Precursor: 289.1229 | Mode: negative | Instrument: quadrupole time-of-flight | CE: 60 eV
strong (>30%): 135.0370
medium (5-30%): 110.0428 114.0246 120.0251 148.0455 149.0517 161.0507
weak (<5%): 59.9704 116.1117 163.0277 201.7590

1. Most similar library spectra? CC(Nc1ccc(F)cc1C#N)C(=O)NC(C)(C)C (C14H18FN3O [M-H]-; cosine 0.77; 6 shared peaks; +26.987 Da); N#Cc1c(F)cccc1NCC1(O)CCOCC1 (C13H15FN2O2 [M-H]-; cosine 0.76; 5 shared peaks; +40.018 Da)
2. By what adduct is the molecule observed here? [M-H]-
3. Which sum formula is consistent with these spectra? C13H15FN6O
4. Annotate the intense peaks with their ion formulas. 149.0517 C8H6FN2-; 135.0370 C7H4FN2-; 120.0251 C7H3FN-
5. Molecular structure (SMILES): CN1CCCN(C(=O)Cn2cnnn2)c2ccc(F)cc21
6. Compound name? 1-(7-fluoro-5-methyl-2,3,4,5-tetrahydro-1H-1,5-benzodiazepin-1-yl)-2-(1H-1,2,3,4-tetrazol-1-yl)ethan-1-one
